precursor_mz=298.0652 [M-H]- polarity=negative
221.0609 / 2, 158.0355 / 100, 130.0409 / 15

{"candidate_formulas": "C15H13N3O2S (-1.2 ppm), C8H16ClFN5O2P (+3.5 ppm), C8H15F5NO3P (+5.0 ppm), C12H14ClF4NO (+8.3 ppm); 48 CHNOPSFCl formulas within 10 ppm", "formula": "C15H13N3O2S", "precursor_ion": "C15H12N3O2S-", "fragments": "158.0355 C8H4N3O-, 130.0409 C7H4N3-", "smiles": "CC(=O)Nc1ccc(-c2noc(-c3cscc3C)n2)cc1", "instrument": "Bruker timsTOF Pro 2", "collision_energy": "60 eV", "ccs": "200.9"}
